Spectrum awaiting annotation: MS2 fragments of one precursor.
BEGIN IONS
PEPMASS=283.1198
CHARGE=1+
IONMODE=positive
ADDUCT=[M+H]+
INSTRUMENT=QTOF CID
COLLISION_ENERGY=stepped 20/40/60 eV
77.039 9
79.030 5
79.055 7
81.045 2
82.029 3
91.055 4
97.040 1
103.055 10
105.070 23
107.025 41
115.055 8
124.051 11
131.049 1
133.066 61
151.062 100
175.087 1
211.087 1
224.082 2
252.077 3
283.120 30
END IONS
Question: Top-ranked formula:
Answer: C15H14N4O2
Question: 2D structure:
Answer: Cc1noc2ncnc(NC3c4ccccc4CC3O)c12
Question: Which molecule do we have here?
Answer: (1S,2R)-1-({3-methyl-[1,2]oxazolo[5,4-d]pyrimidin-4-yl}amino)-2,3-dihydro-1H-inden-2-ol
